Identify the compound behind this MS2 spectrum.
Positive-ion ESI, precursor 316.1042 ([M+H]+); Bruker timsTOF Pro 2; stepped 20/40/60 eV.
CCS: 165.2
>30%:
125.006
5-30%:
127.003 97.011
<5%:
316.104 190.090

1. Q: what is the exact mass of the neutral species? 315.0963
2. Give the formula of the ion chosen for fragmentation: C14H22NO3S2+
3. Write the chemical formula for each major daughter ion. 125.006 C6H5OS+, 97.011 C5H5S+
4. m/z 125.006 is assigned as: C6H5OS+
5. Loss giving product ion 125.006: C8H17NO2S
6. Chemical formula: C14H21NO3S2
7. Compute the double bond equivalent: 5
8. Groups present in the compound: amide, sulfone, thiophene
9. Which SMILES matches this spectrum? Cc1cscc1C(=O)N(C)C1CCCCC1S(C)(=O)=O
10. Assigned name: N-(2-methanesulfonylcyclohexyl)-N,4-dimethylthiophene-3-carboxamide
